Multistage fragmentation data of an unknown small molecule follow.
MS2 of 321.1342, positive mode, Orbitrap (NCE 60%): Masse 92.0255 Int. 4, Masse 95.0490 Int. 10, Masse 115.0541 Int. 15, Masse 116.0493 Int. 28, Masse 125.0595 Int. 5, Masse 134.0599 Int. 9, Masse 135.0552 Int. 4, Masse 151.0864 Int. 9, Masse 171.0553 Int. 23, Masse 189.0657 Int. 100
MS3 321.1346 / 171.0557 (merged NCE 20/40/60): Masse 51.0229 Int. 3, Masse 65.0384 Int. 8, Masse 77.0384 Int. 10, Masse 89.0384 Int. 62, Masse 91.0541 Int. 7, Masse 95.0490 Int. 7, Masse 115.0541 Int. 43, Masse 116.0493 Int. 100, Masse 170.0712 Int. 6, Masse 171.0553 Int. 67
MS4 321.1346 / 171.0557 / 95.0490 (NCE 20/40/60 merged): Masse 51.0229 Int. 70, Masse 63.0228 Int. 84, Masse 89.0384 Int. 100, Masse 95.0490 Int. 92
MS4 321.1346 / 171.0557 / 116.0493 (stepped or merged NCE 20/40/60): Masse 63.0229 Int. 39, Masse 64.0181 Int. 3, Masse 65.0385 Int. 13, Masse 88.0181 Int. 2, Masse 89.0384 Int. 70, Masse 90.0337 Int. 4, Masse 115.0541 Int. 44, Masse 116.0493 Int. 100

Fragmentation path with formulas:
C18H17N4O2+, minus C8H10N2O gives C10H7N2O+, minus C4N2 gives C6H7O+
C18H17N4O2+, minus C8H10N2O gives C10H7N2O+, minus C2HNO gives C8H6N+
Precursor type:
[M+H]+
Write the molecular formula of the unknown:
C18H16N4O2
Tentative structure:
C(=O)(NN=Cc1ccc(OC)cc1)c1cc(-c2ccccc2)n[nH]1
